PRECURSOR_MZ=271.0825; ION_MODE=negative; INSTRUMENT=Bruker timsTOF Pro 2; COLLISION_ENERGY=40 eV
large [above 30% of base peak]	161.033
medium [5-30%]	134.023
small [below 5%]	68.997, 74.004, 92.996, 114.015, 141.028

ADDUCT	[M-H]-
FORMULA	C11H11F3N4O
SMILES	N#CCCCNC(=O)Nc1cc(C(F)(F)F)ccn1
